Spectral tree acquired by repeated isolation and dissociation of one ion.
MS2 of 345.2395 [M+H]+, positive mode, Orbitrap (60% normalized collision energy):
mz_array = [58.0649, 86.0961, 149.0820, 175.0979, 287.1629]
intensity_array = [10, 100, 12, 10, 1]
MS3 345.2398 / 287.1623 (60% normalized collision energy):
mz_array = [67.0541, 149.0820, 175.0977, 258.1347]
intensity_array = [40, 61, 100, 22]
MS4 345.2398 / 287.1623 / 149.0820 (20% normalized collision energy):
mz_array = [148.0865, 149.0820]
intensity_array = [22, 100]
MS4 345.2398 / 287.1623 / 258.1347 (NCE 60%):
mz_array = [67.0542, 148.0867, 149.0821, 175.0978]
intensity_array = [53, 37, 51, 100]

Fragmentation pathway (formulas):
C18H29N6O+, minus C4H10 gives C14H19N6O+, minus C7H10N2O gives C7H9N4+
C18H29N6O+, minus C4H10 gives C14H19N6O+, minus CH3N gives C13H16N5O+
Question: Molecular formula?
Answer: C18H28N6O
Question: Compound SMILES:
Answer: CCN(CC)CC(=O)NCC1CC(Nc2ncnc3cc(C)[nH]c23)C1
